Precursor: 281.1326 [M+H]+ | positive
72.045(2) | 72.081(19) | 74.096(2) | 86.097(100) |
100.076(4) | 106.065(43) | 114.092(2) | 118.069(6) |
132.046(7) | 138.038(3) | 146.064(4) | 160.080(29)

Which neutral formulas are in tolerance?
C14H20N2O2S (+2.8 ppm), C11H18F6O (-3.1 ppm), C9H21ClN6S (+5.8 ppm); 23 CHNOPSFCl formulas within 10 ppm
Proposed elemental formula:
C14H20N2O2S
Which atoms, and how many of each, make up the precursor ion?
C14H21N2O2S+
Which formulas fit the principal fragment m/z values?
160.080 C7H14NOS+, 106.065 C7H8N+, 86.097 C5H12N+
Rings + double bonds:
6
Candidate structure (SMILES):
O=C(CSCC(=O)N(CC)CC)Nc1ccccc1
Name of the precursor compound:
N,N-diethyl-2-{[(phenylcarbamoyl)methyl]sulfanyl}acetamide
Instrument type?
Bruker timsTOF Pro 2
CE:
40 eV
CCS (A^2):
166.1
